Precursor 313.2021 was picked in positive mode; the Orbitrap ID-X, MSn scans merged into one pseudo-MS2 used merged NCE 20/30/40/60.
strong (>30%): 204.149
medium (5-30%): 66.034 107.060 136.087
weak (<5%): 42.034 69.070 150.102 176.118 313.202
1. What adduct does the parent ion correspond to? [M+H]+
2. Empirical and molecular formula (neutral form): C18H24N4O
3. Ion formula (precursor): C18H25N4O+
4. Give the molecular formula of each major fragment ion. 204.149 C12H18N3+; 176.118 C10H14N3+; 150.102 C8H12N3+; 136.087 C7H10N3+; 107.060 C6H7N2+; 69.070 C5H9+; 66.034 C4H4N+
5. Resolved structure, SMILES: Cc1cc(N2CCC(COc3ccncc3C)CC2)nc(C)n1
